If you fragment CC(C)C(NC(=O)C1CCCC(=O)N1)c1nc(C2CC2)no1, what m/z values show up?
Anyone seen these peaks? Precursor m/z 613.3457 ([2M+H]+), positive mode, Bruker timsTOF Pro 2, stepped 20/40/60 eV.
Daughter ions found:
strong (>30%): 307.1773 [C15H23N4O3+]
medium (5-30%): 98.0607 [C5H8NO+] 182.1293 [C9H16N3O+]
weak (<5%): 72.0815 [C4H10N+] 197.1286 [C10H17N2O2+]
Collision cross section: 234.7
